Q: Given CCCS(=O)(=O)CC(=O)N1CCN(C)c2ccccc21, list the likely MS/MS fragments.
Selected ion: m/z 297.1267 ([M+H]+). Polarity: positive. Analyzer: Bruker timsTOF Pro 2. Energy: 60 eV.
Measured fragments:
Mass,norm. int.,Ion
92.0496,153,C6H6N+
106.0656,87,C7H8N+
118.0657,66,C8H8N+
119.0603,98,C7H7N2+
132.0684,124,C8H8N2+
133.0763,999,C8H9N2+
146.0841,154,C9H10N2+
147.0916,532,C9H11N2+
148.0992,309,C9H12N2+
161.1075,60,C10H13N2+
175.0870,67,C10H11N2O+
189.1026,100,C11H13N2O+
CCS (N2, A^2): 163.2
